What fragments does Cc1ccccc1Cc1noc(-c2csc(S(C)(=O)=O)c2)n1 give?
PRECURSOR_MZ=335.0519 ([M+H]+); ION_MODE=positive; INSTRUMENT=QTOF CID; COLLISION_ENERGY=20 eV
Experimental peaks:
High:
105.070 [C8H9+], 188.968
Mid:
148.076, 190.964, 335.053 [C15H15N2O3S2+]
Low:
147.092 [C9H11N2+]
